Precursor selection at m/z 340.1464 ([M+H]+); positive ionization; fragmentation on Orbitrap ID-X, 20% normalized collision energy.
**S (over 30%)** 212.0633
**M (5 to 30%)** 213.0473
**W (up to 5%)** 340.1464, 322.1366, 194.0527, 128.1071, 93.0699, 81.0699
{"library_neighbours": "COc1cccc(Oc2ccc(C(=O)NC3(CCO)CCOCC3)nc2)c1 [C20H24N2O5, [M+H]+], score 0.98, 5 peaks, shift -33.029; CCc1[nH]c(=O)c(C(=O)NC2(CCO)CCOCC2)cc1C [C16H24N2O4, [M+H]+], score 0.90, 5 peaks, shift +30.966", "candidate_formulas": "C16H19F2N3O3 (-1.0 ppm), C9H19F2N9OS (-3.0 ppm), C13H20F3N3O4 (-4.3 ppm); 28 CHNOPSFCl formulas within 5 ppm", "formula": "C16H19F2N3O3", "rdbe": "8", "smiles": "O=C(NC1(CCO)CCOCC1)c1cccc2[nH]c(C(F)F)nc12", "name": "2-(difluoromethyl)-N-[4-(2-hydroxyethyl)oxan-4-yl]-1H-1,3-benzodiazole-4-carboxamide"}
